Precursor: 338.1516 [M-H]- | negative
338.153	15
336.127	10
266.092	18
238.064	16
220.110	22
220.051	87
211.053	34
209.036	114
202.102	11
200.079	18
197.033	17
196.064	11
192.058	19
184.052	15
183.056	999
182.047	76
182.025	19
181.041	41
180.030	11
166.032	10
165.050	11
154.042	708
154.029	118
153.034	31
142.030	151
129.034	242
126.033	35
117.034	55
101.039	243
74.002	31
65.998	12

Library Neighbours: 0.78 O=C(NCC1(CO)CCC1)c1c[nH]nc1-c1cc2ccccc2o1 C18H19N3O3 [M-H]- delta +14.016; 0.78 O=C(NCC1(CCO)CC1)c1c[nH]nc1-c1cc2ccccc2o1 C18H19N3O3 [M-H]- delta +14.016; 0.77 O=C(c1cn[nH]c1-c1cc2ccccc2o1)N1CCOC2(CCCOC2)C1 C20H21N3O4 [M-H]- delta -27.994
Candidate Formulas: C19H21N3O3 (+1.7 ppm), C16H25ClF3NO (+3.5 ppm), C15H25F3NO2P (+4.1 ppm), C14H27FNO5P (-6.5 ppm), C12H26N3O6P (+8.7 ppm); 43 CHNOPSFCl formulas within 10 ppm
Formula: C19H21N3O3
Groups: amide, alcohol, benzene ring, furan, pyrazole
Smiles: O=C(c1c[nH]nc1-c1cc2ccccc2o1)N1CCCCC(CO)C1
Instrument: Bruker timsTOF Pro 2
Collision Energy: 60 eV
Ccs: 194.1
